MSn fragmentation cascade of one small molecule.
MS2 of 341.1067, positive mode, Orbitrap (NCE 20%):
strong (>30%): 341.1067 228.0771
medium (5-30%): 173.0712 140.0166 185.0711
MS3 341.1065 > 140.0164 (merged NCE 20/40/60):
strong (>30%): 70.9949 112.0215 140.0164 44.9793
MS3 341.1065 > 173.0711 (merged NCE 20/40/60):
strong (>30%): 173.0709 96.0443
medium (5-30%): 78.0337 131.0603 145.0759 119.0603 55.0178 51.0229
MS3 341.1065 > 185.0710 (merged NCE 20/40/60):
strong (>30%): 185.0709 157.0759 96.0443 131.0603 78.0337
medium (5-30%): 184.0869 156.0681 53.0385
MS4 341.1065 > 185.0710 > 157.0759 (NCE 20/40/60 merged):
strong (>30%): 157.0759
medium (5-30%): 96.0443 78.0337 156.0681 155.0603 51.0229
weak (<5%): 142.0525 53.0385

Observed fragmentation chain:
C17H17N4O2S+ -(C11H11N3O)-> C6H6NOS+
C17H17N4O2S+ -(C7H8N2OS)-> C10H9N2O+
C17H17N4O2S+ -(C6H8N2OS)-> C11H9N2O+ -(CO)-> C10H9N2+
{"adduct": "[M+H]+", "formula": "C17H16N4O2S", "smiles": "Cc1nc(C)c(C(=O)N2CCc3nc4ccccn4c(=O)c3C2)s1"}
